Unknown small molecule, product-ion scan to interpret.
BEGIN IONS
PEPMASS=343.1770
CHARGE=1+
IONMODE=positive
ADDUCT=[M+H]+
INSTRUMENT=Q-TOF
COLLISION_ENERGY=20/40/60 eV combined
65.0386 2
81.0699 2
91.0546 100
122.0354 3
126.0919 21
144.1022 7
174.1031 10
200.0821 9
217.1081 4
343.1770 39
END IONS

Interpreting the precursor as [M+H]+ gives M = 343.1770 - 1.0073, i.e. 342.1697 Da.
49 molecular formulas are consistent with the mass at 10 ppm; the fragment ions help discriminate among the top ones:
C18H22N4O3 +1.6 ppm, 100%
C16H27N2O4P -3.3 ppm, 100%
C17H27ClN2O3 -3.8 ppm, 100%
Candidate C18H22N4O3 preferred (+1.6 ppm, RDBE 10); candidates such as C16H27N2O4P achieve the same coverage only with more heteroatom kinds.
Peak-by-peak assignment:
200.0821 C11H10N3O+, loss of C7H13NO2
174.1031 C10H12N3+, loss of C8H11NO3
144.1022 C7H14NO2+, loss of C11H9N3O
126.0919 C7H12NO+, loss of C11H11N3O2
91.0546 C7H7+, loss of C11H16N4O3; benzyl/tropylium
Fragment-to-structure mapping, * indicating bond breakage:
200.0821 *C(=O)Nc1cnn(Cc2ccccc2)c1
174.1031 *Nc1cnn(Cc2ccccc2)c1
144.1022 *NC1CCC(C(=O)O)CC1
91.0546 *Cc1ccccc1
Everything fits O=C(Nc1cnn(Cc2ccccc2)c1)NC1CCC(C(=O)O)CC1, a C18H22N4O3 molecule.
